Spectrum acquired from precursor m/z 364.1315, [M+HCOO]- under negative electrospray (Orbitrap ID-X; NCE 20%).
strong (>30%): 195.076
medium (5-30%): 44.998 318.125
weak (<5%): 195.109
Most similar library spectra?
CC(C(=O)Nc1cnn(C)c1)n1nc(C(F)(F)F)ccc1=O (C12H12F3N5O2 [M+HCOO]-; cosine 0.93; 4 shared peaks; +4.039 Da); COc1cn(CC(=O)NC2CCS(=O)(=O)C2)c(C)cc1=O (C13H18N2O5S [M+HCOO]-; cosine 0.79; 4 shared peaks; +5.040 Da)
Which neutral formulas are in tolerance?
C16H18FN3O3 (+0.2 ppm), C17H22NO3P (-1.4 ppm), C12H17N9S (+1.7 ppm), C13H22ClF4NO (+2.2 ppm); 22 CHNOPSFCl formulas within 5 ppm
Neutral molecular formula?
C16H18FN3O3
Which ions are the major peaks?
318.125 C16H17FN3O3-
Which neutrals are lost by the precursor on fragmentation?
CH2O2 (formic acid from the adduct) to 318.125
Any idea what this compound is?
N-[2-(azetidin-1-yl)-2-oxoethyl]-1-(4-fluorophenyl)-5-oxopyrrolidine-3-carboxamide
Annotated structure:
c1cc(F)ccc1N1CC(C(=O)NCC(=O)N2CCC2)CC1=O
